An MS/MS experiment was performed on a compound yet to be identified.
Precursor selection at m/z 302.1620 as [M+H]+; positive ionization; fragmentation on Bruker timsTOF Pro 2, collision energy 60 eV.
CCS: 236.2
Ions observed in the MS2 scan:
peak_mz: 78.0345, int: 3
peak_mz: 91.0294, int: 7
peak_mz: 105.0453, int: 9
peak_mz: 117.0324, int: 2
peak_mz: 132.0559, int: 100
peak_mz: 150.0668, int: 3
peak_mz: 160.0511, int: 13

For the [M+H]+ case the neutral comes to 302.1620 - 1.0073 = 301.1547 Da.
21 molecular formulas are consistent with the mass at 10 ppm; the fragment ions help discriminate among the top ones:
C12H20FN5O3 -1.0 ppm, 26%
C13H24N3O3P -2.7 ppm, 16%
C15H19N5O2 +2.8 ppm, 100%
C10H20ClN9 +5.7 ppm, 26%
C10H17F2N9 -9.2 ppm, 90%
Since C15H19N5O2 explains more fragment intensity than any rival, it was chosen (+2.8 ppm, RDBE 9).
Breaking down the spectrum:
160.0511 C8H6N3O+, loss of C7H14N2O
132.0559 C7H6N3+, loss of C8H14N2O2
105.0453 C6H5N2+, loss of C9H15N3O2
91.0294 C5H3N2+, loss of C10H17N3O2
78.0345 C5H4N+, loss of C10H16N4O2
On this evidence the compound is N,N-dimethyl-1-{3-methyl-3H-imidazo[4,5-b]pyridine-7-carbonyl}pyrrolidine-2-carboxamide (C15H19N5O2), SMILES CN(C)C(=O)C1CCCN1C(=O)c1ccnc2c1ncn2C.
